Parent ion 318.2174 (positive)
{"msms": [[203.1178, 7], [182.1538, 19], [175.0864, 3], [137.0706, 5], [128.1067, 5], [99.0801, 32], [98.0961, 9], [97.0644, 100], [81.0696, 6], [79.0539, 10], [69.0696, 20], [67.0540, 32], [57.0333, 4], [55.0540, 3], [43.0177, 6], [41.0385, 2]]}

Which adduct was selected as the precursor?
[M+H]+
Neutral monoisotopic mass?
317.2103
Deduce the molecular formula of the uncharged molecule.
C18H27N3O2
Which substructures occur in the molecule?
tertiary amine, piperidine
Molecular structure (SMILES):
O=c1ccc(C2CC2)nn1C1CCN(CC2CCOCC2)CC1
Instrument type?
Orbitrap ID-X
Which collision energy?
NCE 60%
